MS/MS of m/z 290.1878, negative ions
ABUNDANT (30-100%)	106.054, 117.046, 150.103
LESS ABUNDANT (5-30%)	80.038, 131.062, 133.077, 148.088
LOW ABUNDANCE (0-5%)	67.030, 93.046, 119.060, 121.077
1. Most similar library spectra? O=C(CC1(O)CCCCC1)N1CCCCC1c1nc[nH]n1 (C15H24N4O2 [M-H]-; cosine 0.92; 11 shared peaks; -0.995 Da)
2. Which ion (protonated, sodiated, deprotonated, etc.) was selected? [M-H]-
3. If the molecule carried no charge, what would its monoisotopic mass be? 291.1947
4. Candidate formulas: C9H25N9S (-1.0 ppm), C16H25N3O2 (+1.4 ppm), C14H30NO3P (-4.3 ppm), C15H30ClNO2 (-4.9 ppm); 8 CHNOPSFCl formulas within 10 ppm
5. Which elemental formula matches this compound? C16H25N3O2
6. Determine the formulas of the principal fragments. 150.103 C8H12N3-; 148.088 C8H10N3-; 133.077 C8H9N2-; 117.046 C7H5N2-; 106.054 C6H6N2-
7. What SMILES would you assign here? O=C(CC1(O)CCCCC1)N1CCCCC1c1ncc[nH]1
8. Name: 2-(1-hydroxycyclohexyl)-1-[2-(1H-imidazol-2-yl)piperidin-1-yl]ethan-1-one
9. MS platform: Bruker timsTOF Pro 2
10. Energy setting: 60 eV
11. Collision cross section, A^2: 169.7
